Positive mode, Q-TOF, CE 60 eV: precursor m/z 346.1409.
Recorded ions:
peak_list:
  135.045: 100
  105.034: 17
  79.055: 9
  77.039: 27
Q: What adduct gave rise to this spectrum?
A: [M+H]+
Q: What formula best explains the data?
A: C17H19N3O5
Q: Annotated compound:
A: methyl 1-({[(1,3-dioxaindan-5-yl)methyl]carbamoyl}methyl)-3,5-dimethyl-1H-pyrazole-4-carboxylate
Q: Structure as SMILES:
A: COC(=O)c1c(C)nn(CC(=O)NCc2ccc3c(c2)OCO3)c1C
